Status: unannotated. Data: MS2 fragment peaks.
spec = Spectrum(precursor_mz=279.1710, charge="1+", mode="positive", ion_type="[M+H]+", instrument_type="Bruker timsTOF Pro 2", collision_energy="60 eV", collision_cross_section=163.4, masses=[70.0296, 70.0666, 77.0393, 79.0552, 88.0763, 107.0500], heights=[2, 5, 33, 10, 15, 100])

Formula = C15H22N2O3
Smiles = CC(CCc1ccc(O)cc1)NC(=O)N1CCOCC1
Name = N-[4-(4-hydroxyphenyl)butan-2-yl]morpholine-4-carboxamide
